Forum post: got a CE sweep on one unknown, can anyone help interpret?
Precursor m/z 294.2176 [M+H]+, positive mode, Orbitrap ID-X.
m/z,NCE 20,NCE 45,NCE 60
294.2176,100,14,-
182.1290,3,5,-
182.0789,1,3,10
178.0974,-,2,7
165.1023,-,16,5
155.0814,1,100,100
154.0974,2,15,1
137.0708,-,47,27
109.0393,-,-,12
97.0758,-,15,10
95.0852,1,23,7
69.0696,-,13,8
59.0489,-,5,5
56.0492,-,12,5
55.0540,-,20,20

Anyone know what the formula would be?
C16H27N3O2
Translate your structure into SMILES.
CCn1nc(C(C)C)cc1C(=O)NC1CCOC(C)(C)C1
